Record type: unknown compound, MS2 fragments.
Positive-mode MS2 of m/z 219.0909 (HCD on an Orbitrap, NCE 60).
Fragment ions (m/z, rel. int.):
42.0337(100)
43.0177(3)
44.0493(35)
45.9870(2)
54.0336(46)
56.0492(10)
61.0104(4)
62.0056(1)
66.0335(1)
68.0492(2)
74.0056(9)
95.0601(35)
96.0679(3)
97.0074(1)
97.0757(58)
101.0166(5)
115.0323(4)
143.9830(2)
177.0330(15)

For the [M+H]+ case the neutral comes to 219.0909 - 1.0073 = 218.0836 Da.
The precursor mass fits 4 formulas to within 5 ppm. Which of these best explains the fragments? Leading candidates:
C7H14N4O2S -0.6 ppm, 95%
C5H8F2N8 -1.7 ppm, 87%
C7H11F5N2 -2.8 ppm, 43%
C15H10N2 -3.6 ppm, 87%
C15H10N2 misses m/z 74.0056; C7H14N4O2S gets it as C2H4NS+.
The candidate C7H14N4O2S wins on explained fragment intensity; error -0.6 ppm, RDBE 3.
Consistent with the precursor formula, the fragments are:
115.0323 C4H7N2S+, loss of C3H8N2O2
101.0166 C3H5N2S+, loss of C4H10N2O2
97.0757 C5H9N2+, loss of C2H6N2O2S
96.0679 C5H8N2+, loss of C2H7N2O2S
95.0601 C5H7N2+, loss of C2H8N2O2S
74.0056 C2H4NS+, loss of C5H11N3O2
44.0493 C2H6N+, loss of C5H9N3O2S
42.0337 C2H4N+, loss of C5H11N3O2S
Substructure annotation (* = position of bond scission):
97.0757 *c1cn(C)c(C)n1
96.0679 *c1cn(C)c(C)n1
95.0601 *c1cn(C)c(C)n1
In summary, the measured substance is Cc1nc(S(=O)(=O)NCCN)cn1C, of composition C7H14N4O2S.
